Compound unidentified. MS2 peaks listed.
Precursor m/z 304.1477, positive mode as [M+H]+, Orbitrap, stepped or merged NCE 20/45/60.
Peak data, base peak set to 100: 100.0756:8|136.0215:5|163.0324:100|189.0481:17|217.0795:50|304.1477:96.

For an [M+H]+ ion, the uncharged species has mass 304.1477 - 1.0073 = 303.1404 Da.
Accurate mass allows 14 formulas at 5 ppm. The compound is C16H21N3OS (-0.4 ppm, 8 rings plus double bonds).
Reading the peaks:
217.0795 C12H13N2S+, loss of C4H9NO
189.0481 C10H9N2S+, loss of C6H13NO
163.0324 C8H7N2S+, loss of C8H15NO
136.0215 C7H6NS+, loss of C9H16N2O
100.0756 C5H10NO+, loss of C11H12N2S
Here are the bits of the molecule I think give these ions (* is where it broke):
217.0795 *C1CCN(c2nc3ccccc3s2)CC1
136.0215 *c1nc2ccccc2s1
100.0756 *C(*)N1CCC(O)C1
The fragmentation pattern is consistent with OC1CCN(C2CCN(c3nc4ccccc4s3)CC2)C1, formula C16H21N3OS.
